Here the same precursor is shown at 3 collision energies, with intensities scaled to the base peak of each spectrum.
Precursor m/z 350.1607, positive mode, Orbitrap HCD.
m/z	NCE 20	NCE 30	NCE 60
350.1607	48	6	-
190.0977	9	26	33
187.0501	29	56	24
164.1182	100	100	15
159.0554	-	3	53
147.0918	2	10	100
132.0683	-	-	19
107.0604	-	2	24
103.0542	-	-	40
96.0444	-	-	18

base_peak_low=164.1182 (C9H14N3+); base_peak_high=147.0918 (C9H11N2+)
The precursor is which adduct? [M+H]+. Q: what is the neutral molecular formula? C19H19N5O2. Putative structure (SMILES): O=C(Cc1n[nH]c(=O)c2ccccc12)NC1CCN(c2ccccn2)C1.
